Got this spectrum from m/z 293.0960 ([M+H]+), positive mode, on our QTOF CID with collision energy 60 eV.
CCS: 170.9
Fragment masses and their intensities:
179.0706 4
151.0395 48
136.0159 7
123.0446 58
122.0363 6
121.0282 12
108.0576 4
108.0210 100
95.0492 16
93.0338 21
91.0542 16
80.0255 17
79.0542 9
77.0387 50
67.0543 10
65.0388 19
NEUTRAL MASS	292.0882
PRECURSOR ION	C14H17N2O3S+
FORMULA	C14H16N2O3S
GROUPS	amide, methoxy, benzene ring, thiazole
SMILES	n1c(C)csc1NC(=O)c1ccc(OC)c(OCC)c1
NAME	3-ethoxy-4-methoxy-N-(4-methyl-1,3-thiazol-2-yl)benzamide
